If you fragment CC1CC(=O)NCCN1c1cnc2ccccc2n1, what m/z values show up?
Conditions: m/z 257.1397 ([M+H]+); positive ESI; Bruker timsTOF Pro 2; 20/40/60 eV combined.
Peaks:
69.0336 [26]
102.0339 [24]
112.0760 [100]
129.0451 [35]
172.0873 [83]
189.1138 [19]
239.1294 [49]
257.1403 [65]
